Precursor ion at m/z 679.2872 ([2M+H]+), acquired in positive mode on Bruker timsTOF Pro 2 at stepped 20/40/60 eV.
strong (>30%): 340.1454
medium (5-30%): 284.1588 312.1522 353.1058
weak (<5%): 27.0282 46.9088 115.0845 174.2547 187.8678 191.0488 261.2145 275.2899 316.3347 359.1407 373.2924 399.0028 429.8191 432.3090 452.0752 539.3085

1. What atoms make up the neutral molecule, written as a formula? C16H19F2N3O3
2. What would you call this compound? 4-{1-[4-(difluoromethoxy)phenyl]-2-oxopiperidin-3-yl}piperazin-2-one
3. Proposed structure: O=C1CN(C2CCCN(c3ccc(OC(F)F)cc3)C2=O)CCN1
